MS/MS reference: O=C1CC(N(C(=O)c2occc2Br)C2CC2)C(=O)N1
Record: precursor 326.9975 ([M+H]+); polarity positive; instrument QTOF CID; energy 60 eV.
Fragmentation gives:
172.924	100
116.934	74
128.934	16
144.929	15
CCS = 157.9
